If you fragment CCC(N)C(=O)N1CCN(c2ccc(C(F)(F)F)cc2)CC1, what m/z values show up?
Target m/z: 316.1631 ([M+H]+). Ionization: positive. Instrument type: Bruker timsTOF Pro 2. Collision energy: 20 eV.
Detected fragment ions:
mz,intensity,formula
231.1107,95,C11H14F3N2+
257.0906,2,C12H12F3N2O+
276.1510,28,C15H19FN3O+
296.1574,100,C15H20F2N3O+
316.1633,18,C15H21F3N3O+
